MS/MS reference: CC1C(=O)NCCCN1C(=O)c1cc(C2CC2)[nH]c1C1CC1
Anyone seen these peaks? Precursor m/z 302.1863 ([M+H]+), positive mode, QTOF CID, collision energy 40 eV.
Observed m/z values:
strong (>30%): 146.0971 174.0922
medium (5-30%): 131.0737 117.0576 129.0705 118.0656 105.0577 130.0672 127.0868
weak (<5%): 145.0891 128.0624 144.0812
CCS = 175.6
